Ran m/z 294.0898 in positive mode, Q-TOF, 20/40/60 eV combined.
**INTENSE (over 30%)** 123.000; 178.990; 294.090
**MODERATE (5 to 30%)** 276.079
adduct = [M+H]+
formula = C15H16ClNO3
smiles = CC1(C)CN(C(=O)c2oc3ccccc3c2Cl)CC1O
